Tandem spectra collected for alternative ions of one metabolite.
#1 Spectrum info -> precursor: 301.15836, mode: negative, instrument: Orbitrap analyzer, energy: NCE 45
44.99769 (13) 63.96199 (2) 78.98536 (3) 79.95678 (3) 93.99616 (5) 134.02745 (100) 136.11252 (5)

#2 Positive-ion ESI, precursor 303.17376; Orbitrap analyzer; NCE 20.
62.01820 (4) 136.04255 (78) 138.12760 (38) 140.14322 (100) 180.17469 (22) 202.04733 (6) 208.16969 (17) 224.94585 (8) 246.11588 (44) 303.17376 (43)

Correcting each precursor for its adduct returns 302.1656 from 301.15836 as [M-H]-, 302.1665 from 303.17376 as [M+H]+.
Question: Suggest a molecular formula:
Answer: C14H26N2O3S
Question: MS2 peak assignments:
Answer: from the [M+H]+ precursor, 246.11588 C11H20NO3S+, 180.17469 C12H22N+, 140.14322 C9H18N+, 138.12760 C9H16N+, 136.04255 C4H10NO2S+
Question: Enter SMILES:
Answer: CC(C)(NS(C)(=O)=O)C(=O)N1CCC2(CCCC2)CC1
Question: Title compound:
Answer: N-(1-{8-azaspiro[4.5]decan-8-yl}-2-methyl-1-oxopropan-2-yl)methanesulfonamide
